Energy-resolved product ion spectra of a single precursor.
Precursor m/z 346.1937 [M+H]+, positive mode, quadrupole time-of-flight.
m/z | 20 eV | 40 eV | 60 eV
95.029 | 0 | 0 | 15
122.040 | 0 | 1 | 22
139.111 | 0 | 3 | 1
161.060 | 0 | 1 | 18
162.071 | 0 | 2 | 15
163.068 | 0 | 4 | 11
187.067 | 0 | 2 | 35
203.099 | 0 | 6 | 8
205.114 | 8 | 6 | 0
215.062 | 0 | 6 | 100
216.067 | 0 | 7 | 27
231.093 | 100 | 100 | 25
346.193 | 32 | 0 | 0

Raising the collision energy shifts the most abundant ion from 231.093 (C13H12FN2O+) to 215.062 (C12H8FN2O+).
1. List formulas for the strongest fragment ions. 231.093 C13H12FN2O+, 215.062 C12H8FN2O+, 187.067 C11H8FN2+, 163.068 C9H8FN2+, 95.029 C6H4F+
2. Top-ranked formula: C19H24FN3O2
3. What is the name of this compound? 1-(4-fluorophenyl)-N-[(oxan-3-yl)methyl]-5-(propan-2-yl)-1H-pyrazole-4-carboxamide
4. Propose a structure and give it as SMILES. CC(C)c1c(C(=O)NCC2CCCOC2)cnn1-c1ccc(F)cc1
